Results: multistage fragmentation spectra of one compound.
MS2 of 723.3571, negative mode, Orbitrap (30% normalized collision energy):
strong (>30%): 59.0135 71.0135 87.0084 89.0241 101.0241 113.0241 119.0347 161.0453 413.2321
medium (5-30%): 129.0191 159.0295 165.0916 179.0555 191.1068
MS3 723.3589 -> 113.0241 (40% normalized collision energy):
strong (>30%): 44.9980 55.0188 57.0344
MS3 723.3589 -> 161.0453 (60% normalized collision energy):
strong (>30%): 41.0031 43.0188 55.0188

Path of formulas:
C37H55O14- -(C32H50O11)-> C5H5O3-
C37H55O14- -(C31H46O9)-> C6H9O5-
{"adduct": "[M+HCOO]-", "formula": "C36H54O12", "np_class": "Terpenoids > Triterpenoids > Cucurbitane triterpenoids", "name": "arvenin III", "smiles": "CC(C)(O)C=CC(=O)C(C)(O)C1C(O)CC2(C)C3CC=C4C(CC(OC5OC(CO)C(O)C(O)C5O)C(=O)C4(C)C)C3(C)C(=O)CC12C"}
